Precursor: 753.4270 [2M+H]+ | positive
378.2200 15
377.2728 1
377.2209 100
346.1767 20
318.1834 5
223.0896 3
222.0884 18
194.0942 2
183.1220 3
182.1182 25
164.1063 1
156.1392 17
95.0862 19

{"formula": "C19H28N4O4", "fragments": "346.1767 C18H24N3O4+, 182.1182 C10H16NO2+, 95.0862 C7H11+", "smiles": "CN1C(=O)COC(C(=O)N2CCOCC3(CCCC3)C2)C1c1cnn(C)c1", "name": "(5S,6R)-4-methyl-5-(1-methyl-1H-pyrazol-4-yl)-6-{7-oxa-10-azaspiro[4.6]undecane-10-carbonyl}morpholin-3-one", "instrument": "Bruker timsTOF Pro 2", "collision_energy": "40 eV", "ccs": "277.1"}
